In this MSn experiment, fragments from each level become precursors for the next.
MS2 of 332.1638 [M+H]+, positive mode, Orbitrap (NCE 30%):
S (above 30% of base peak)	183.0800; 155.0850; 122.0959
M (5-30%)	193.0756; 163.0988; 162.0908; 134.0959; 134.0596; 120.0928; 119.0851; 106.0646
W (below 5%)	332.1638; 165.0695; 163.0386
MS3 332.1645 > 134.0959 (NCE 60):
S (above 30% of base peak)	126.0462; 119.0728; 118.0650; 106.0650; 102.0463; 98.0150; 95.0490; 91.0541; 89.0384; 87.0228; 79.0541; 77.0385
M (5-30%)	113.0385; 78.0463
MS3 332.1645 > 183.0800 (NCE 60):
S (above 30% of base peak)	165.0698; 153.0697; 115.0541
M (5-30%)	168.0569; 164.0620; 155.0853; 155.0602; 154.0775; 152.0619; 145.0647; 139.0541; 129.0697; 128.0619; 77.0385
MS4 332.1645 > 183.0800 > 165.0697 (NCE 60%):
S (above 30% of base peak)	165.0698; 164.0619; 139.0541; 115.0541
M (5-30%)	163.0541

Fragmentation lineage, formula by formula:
C22H22NO2+ -(C13H10O2)-> C9H12N+
C22H22NO2+ -(C9H11NO)-> C13H11O+ -(H2O)-> C13H9+
So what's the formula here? C22H21NO2. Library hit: 2-([1,1'-biphenyl]-2-yloxy)-N-(4-ethylphenyl)acetamide. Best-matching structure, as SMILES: C(C)c1ccc(NC(=O)COc2ccccc2-c2ccccc2)cc1.
